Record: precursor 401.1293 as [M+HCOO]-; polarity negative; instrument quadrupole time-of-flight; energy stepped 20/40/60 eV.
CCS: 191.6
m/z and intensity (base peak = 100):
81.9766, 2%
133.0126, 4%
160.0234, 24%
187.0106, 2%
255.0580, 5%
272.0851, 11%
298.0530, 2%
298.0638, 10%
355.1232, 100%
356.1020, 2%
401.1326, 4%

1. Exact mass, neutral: 356.1307
2. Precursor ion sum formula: C19H21N4O4S-
3. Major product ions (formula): 355.1232 C18H19N4O2S-; 272.0851 C14H14N3OS-; 160.0234 C9H6NS-
4. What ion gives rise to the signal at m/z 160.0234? C9H6NS-
5. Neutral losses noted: CH2O2 (formic acid from the adduct) to 355.1232
6. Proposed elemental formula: C18H20N4O2S
7. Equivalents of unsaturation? 11
8. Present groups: amide, urea, benzene ring, pyrrolidine, thiazole
9. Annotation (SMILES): O=C(NC1CC1)NC1CCN(C(=O)c2ncsc2-c2ccccc2)C1
10. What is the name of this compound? 3-cyclopropyl-1-[1-(5-phenyl-1,3-thiazole-4-carbonyl)pyrrolidin-3-yl]urea
